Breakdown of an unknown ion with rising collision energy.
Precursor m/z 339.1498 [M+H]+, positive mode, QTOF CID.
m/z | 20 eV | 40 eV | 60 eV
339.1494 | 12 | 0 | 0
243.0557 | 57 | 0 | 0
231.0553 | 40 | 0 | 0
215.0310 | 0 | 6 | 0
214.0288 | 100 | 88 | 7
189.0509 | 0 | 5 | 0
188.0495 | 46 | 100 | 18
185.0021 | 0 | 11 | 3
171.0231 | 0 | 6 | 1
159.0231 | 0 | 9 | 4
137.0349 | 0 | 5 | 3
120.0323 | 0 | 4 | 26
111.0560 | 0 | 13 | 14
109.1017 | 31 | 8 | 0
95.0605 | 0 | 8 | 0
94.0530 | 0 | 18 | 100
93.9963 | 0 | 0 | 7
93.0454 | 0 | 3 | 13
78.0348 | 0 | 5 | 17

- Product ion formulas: 243.0557 C8H11N4O3S+, 185.0021 C6H5N2O3S+, 120.0323 C6H4N2O+, 109.1017 C8H13+, 94.0530 C5H6N2+, 93.0454 C5H5N2+, 78.0348 C5H4N+
- Proposed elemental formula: C15H22N4O3S
- Give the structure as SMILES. CNS(=O)(=O)c1ccc(NC(=O)NCC2(C3CC3)CCC2)nc1
